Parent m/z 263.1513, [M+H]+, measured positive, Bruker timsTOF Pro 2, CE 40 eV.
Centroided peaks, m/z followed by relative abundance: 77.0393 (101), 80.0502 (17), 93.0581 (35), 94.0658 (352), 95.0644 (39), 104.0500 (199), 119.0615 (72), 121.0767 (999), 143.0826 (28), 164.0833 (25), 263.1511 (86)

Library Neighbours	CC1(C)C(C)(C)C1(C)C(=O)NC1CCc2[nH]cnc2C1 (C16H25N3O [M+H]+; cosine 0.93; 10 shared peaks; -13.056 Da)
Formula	C13H18N4O2
Fragments	121.0767 C7H9N2+; 119.0615 C7H7N2+; 104.0500 C7H6N+; 94.0658 C6H8N+; 93.0581 C6H7N+
Smiles	CCCN1CC(=O)N(C2CCc3[nH]cnc3C2)C1=O
